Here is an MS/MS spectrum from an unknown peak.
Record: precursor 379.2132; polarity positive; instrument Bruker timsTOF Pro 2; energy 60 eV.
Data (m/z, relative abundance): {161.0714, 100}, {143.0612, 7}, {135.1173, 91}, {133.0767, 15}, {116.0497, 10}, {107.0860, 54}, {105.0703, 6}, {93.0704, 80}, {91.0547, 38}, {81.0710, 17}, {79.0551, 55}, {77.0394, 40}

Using [M+H]+, the arithmetic 379.2132 - 1.0073 gives 378.2059 Da for M.
52 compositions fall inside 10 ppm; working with C22H26N4O2 (+0.9 ppm; RDBE 12).
Here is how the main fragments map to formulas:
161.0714 C9H9N2O+, loss of C13H18N2O
143.0612 C9H7N2+, loss of C13H20N2O2
135.1173 C10H15+, loss of C12H12N4O2
133.0767 C8H9N2+, loss of C14H18N2O2
116.0497 C8H6N+, loss of C14H21N3O2
107.0860 C8H11+, loss of C14H16N4O2
93.0704 C7H9+, loss of C15H18N4O2
81.0710 C6H9+, loss of C16H18N4O2
79.0551 C6H7+, loss of C16H20N4O2
Bond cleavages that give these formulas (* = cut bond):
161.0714 *Cc1c(C)[nH]c(=O)c(C#N)c1C
135.1173 *C12CC3CC(CC(C3)C1)C2
Annotation: Cc1[nH]c(=O)c(C#N)c(C)c1CCc1nc(C23CC4CC(CC(C4)C2)C3)no1, C22H26N4O2
